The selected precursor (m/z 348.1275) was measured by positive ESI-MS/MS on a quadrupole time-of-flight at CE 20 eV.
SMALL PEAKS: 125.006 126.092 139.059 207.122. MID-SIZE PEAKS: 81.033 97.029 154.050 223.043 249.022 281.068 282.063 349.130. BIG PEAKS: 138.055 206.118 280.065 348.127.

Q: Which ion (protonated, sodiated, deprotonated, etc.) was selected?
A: [M+H]+
Q: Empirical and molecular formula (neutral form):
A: C18H21NO4S
Q: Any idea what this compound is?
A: 3-[(benzenesulfonyl)methyl]-N-cyclopentyl-N-methylfuran-2-carboxamide
Q: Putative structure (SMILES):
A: CN(C(=O)c1occc1CS(=O)(=O)c1ccccc1)C1CCCC1
